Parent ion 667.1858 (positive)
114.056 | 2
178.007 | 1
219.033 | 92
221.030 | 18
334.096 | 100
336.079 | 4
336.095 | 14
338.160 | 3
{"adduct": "[2M+H]+", "neutral_mass": "333.0880", "formula": "C16H16ClN3O3", "fragments": "334.096 C16H17ClN3O3+; 219.033 C11H8ClN2O+", "rdbe": "10", "smiles": "Cc1nn(-c2ccc(Cl)cc2)cc1C(=O)N1CCCC1C(=O)O", "name": "(2R)-1-[1-(4-chlorophenyl)-3-methyl-1H-pyrazole-4-carbonyl]pyrrolidine-2-carboxylic acid", "instrument": "Bruker timsTOF Pro 2", "collision_energy": "20/40/60 eV combined", "ccs": "251.1"}
